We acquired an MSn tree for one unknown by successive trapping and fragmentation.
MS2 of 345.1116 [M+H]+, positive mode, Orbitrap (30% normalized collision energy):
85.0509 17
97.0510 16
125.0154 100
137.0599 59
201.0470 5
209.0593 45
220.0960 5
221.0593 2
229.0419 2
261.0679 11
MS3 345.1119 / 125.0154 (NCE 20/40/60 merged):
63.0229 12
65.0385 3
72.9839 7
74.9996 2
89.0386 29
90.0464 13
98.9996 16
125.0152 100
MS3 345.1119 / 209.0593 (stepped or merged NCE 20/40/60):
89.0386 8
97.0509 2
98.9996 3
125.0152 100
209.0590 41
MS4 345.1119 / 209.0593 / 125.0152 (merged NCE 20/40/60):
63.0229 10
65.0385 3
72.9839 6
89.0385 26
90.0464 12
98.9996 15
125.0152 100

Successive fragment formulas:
C17H18ClN4O2+, minus C10H12N4O2 gives C7H6Cl+
C17H18ClN4O2+, minus C3H9ClN4 gives C14H9O2+
What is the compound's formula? C17H17ClN4O2. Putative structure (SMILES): COc1cccc(CNc2ncn[nH]2)c1OCc1ccc(Cl)cc1.
